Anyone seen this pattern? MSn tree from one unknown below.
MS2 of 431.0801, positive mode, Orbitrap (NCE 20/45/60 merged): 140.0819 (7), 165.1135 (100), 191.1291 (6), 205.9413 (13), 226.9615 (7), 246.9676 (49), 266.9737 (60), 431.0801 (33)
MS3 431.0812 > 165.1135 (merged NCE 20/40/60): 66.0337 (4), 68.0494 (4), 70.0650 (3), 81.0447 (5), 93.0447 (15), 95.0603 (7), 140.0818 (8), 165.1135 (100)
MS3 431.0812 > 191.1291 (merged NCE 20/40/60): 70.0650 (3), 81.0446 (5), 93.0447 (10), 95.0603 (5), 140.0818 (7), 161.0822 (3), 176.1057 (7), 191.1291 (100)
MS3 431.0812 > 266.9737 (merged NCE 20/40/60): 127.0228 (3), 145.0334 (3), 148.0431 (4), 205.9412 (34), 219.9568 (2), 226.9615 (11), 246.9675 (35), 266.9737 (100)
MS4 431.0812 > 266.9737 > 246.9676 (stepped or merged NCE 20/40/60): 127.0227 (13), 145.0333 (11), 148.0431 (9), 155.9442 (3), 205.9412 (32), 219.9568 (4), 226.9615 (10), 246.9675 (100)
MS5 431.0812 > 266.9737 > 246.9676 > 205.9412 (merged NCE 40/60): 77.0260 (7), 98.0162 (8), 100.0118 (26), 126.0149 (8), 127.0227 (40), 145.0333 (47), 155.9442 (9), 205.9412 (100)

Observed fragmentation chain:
C16H19BrF3N6+ -(C8H6BrF3N2)-> C8H13N4+
C16H19BrF3N6+ -(C6H4BrF3N2)-> C10H15N4+
C16H19BrF3N6+ -(C8H12N4)-> C8H7BrF3N2+ -(FH)-> C8H6BrF2N2+ -(C2H3N)-> C6H3BrF2N+
adduct: [M+H]+
formula: C16H18BrF3N6
smiles: CN(C)c1ccnc(N2CCN(c3ncc(Br)cc3C(F)(F)F)CC2)n1
